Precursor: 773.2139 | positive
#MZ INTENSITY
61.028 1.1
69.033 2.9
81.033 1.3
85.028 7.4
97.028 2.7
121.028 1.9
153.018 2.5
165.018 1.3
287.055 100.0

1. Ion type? [M+H]+
2. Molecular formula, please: C33H40O21
3. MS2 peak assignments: 287.055 C15H11O6+; 85.028 C4H5O2+
4. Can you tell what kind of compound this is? Phenylpropanoids and polyketides > Flavonoids
5. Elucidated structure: O=c1c(OC2OC(CO)C(O)C(O)C2OC2OC(CO)C(O)C(O)C2O)c(-c2ccc(O)cc2)oc2cc(OC3OC(CO)C(O)C(O)C3O)cc(O)c12
6. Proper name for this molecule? Kaempferol 3-sophoroside-7-glucoside
7. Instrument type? Orbitrap ID-X
8. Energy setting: 60% (normalized)
